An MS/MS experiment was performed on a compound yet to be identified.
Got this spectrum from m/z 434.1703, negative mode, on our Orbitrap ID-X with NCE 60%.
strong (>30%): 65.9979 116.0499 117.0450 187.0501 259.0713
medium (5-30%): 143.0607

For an [M-H]- ion, the uncharged species has mass 434.1703 + 1.0073 = 435.1776 Da.
formula_candidates=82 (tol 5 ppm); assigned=C24H25N3O5; error=-4.2 ppm; rdbe=14
Identify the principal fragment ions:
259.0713 C13H11N2O4-, loss of C11H13NO
187.0501 C10H7N2O2-, loss of C14H17NO3
143.0607 C9H7N2-, loss of C15H17NO5
116.0499 C8H6N-, loss of C16H18N2O5
Give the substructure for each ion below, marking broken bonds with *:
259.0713 *Oc1cc(=O)n(-c2ccccc2)nc1C(=O)OCC
187.0501 *Oc1cc(=O)n(-c2ccccc2)nc1*
The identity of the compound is CCOC(=O)c1nn(-c2ccccc2)c(=O)cc1OCC(=O)Nc1ccc(C(C)C)cc1, formula C24H25N3O5.
